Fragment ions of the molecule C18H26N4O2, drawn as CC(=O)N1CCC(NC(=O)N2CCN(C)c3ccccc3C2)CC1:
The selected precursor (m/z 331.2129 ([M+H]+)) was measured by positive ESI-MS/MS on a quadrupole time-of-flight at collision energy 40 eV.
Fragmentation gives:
    120.081:0.216 = C8H10N+
    126.092:0.071 = C7H12NO+
    131.074:0.141 = C9H9N+
    132.081:0.088 = C9H10N+
    134.097:0.324 = C9H12N+
    146.097:1.000 = C10H12N+
    163.124:0.512 = C10H15N2+
    189.103:0.219 = C11H13N2O+
CCS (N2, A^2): 170.1
